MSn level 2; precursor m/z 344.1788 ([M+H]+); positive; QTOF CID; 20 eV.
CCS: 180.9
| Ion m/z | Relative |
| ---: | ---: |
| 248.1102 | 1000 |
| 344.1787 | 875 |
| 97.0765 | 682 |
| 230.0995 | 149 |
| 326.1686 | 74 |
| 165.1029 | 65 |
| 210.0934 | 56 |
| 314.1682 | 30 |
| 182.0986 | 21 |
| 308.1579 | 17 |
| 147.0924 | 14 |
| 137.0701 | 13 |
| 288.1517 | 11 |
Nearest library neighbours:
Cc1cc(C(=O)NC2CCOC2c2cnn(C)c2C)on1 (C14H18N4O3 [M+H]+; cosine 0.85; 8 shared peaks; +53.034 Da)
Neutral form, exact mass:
343.1707
Empirical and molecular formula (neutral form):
C16H23F2N3O3
Fragment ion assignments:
326.1686 C16H22F2N3O2+, 248.1102 C11H16F2NO3+, 230.0995 C11H14F2NO2+, 210.0934 C8H14F2NO3+, 97.0765 C5H9N2+
What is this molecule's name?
N-[(2R,3S)-2-(1,5-dimethyl-1H-pyrazol-4-yl)oxolan-3-yl]-2,2-difluoro-2-(1-hydroxycyclopentyl)acetamide
Elucidated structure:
OC1(C(F)(F)C(=O)NC2CCOC2c2cnn(C)c2C)CCCC1
